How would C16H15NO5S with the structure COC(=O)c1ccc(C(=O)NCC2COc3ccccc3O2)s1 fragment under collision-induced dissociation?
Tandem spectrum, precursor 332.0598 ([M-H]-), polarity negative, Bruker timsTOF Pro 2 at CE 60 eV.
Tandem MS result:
109.030:100 141.001:84 108.022:29 80.981:11 113.007:4 108.026:4
